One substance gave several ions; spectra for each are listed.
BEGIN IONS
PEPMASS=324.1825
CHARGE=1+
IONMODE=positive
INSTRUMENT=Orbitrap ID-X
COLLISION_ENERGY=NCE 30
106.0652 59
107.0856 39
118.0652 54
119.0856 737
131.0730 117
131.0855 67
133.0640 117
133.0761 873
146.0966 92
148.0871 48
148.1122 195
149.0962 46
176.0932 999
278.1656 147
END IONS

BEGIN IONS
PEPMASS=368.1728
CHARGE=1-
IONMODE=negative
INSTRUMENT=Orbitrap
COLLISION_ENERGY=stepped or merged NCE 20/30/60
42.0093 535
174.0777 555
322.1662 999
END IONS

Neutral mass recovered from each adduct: 323.1752 from 324.1825 as [M+H]+, 323.1746 from 368.1728 as [M+HCOO]-.
FORMULA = C18H21N5O
FRAGMENTS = from the [M+HCOO]- precursor, 322.1662 C18H20N5O-, 174.0777 C8H8N5-
SMILES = Cc1ccc(-n2nnnc2NCC(O)c2cc(C)cc(C)c2)cc1
